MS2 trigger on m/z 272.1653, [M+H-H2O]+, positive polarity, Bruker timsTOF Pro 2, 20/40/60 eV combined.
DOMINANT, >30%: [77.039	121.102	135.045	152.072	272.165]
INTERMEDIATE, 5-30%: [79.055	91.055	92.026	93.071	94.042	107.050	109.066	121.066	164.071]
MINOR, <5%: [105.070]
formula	C17H23NO3
smiles	COc1cccc(C(=O)NCCC2(O)CC3CCC2C3)c1
name	N-(2-{2-hydroxybicyclo[2.2.1]heptan-2-yl}ethyl)-3-methoxybenzamide
